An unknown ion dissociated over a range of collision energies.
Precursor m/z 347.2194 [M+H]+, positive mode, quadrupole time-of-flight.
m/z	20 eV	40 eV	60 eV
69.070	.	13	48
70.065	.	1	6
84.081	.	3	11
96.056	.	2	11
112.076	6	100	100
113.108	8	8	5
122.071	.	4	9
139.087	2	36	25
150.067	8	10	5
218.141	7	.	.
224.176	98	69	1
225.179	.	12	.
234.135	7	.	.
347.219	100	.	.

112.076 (C6H10NO+) becomes the base peak at high energy, while 347.219 (C17H27N6O2+) holds that role at low energy.
Main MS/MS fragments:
224.176 C12H22N3O+, 139.087 C7H11N2O+, 112.076 C6H10NO+, 96.056 C4H6N3+, 84.081 C5H10N+, 69.070 C5H9+
Neutral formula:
C17H26N6O2
Tentative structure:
C(=O)(Nc1ncccn1)C(C)N1CCN(C(=O)N2CCCCC2)CC1
Can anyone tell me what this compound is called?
2-[4-(piperidine-1-carbonyl)piperazin-1-yl]-N-(pyrimidin-2-yl)propanamide
